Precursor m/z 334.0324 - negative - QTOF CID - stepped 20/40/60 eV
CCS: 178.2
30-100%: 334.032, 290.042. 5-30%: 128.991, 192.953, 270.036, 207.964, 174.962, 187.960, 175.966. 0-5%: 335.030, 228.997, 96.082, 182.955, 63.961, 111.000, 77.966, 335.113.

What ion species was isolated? [M-H]-
Which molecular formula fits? C13H15ClFNO4S
SMILES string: C1(C)CC(C(=O)O)CCN1S(=O)(=O)c1cccc(Cl)c1F
